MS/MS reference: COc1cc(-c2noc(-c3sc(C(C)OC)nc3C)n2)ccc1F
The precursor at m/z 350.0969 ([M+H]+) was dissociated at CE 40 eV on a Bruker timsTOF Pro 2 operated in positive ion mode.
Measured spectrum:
- 318.071  14 C15H13FN3O2S+
- 303.047  4
- 302.041  3 C14H9FN3O2S+
- 275.061  28
- 260.042  4
- 232.066  8
- 222.030  4
- 193.042  4 C9H6FN2O2+
- 153.025  69
- 152.017  54
- 151.034  4
- 125.030  100
- 124.022  21
- 97.011  4
- 84.004  32
- 70.996  9
